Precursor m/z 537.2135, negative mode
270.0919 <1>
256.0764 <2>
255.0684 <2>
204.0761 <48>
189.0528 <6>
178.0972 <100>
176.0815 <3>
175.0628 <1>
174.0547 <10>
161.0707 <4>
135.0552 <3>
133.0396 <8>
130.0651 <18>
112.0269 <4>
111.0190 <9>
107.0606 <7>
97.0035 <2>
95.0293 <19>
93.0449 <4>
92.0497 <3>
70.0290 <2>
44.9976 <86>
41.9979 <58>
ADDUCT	[M+HCOO]-
CANDIDATE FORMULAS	C26H32F3N2O2P (-0.1 ppm), C20H37N4O6PS (-3.7 ppm), C27H29FN4O4 (-4.0 ppm); 134 CHNOPSFCl formulas within 5 ppm
FORMULA	C27H29FN4O4
PRECURSOR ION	C28H30FN4O6-
FRAGMENTS	204.0761 C10H10N3O2-; 178.0972 C9H12N3O-; 130.0651 C9H8N-; 95.0293 C6H4F-; 41.9979 CNO-
RDBE	15
SMILES	COc1cc2c(cc1OC)C(c1ccc(F)cc1)N(C(=O)NC(C)C(=O)NCc1ccccn1)CC2
INSTRUMENT	Orbitrap ID-X
COLLISION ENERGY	NCE 60%
